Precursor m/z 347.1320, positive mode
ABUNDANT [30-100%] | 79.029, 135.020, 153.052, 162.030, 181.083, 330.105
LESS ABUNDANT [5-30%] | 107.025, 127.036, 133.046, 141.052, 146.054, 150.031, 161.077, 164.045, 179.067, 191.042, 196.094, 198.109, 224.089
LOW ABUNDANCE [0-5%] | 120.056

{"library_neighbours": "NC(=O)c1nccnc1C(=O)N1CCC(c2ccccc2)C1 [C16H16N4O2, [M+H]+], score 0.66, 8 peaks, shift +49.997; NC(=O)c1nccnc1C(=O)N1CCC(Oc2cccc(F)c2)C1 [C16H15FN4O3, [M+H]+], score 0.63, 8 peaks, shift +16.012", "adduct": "[M+H]+", "formula": "C17H16F2N4O2", "fragments": "330.105 C17H14F2N3O2+, 181.083 C11H11F2+, 162.030 C7H4N3O2+, 153.052 C9H7F2+, 79.029 C4H3N2+", "name": "3-[4-(3,4-difluorophenyl)piperidine-1-carbonyl]pyrazine-2-carboxamide", "smiles": "NC(=O)c1nccnc1C(=O)N1CCC(c2ccc(F)c(F)c2)CC1", "instrument": "Bruker timsTOF Pro 2", "collision_energy": "40 eV", "ccs": "180.3"}
